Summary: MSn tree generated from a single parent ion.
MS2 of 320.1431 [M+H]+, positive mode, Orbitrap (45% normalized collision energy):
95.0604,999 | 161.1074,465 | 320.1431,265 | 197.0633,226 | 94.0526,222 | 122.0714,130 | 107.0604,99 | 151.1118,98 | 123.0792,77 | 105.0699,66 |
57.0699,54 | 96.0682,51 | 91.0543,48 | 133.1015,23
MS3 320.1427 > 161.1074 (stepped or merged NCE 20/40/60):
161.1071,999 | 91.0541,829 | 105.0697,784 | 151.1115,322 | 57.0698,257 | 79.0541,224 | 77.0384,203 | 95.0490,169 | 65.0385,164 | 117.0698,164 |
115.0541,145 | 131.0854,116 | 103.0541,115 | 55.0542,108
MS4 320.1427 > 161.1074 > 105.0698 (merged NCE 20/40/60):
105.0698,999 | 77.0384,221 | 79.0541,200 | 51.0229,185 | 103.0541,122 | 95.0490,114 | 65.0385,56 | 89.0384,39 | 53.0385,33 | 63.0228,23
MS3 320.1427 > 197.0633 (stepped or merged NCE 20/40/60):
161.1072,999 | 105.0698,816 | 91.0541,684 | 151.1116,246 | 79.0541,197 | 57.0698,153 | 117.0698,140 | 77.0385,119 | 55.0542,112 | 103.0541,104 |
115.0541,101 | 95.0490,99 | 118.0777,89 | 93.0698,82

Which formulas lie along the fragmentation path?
C16H22N3O2S+ -(C6H9N3)-> C10H13O2S+
formula	C16H21N3O2S
smiles	CC(C)(C)c1ccc(S(=O)(=O)N2CCc3nc[nH]c3C2)cc1
